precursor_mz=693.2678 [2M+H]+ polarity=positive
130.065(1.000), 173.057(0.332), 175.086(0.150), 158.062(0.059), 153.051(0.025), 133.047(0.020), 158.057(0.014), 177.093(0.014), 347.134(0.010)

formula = C19H17F3N2O
precursor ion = C38H35F6N4O2+
smiles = CC(NC(=O)Cc1c[nH]c2ccccc12)c1ccc(C(F)(F)F)cc1
name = 2-(1H-indol-3-yl)-N-[(1S)-1-[4-(trifluoromethyl)phenyl]ethyl]acetamide
instrument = Bruker timsTOF Pro 2
collision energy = 60 eV
ccs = 247.1
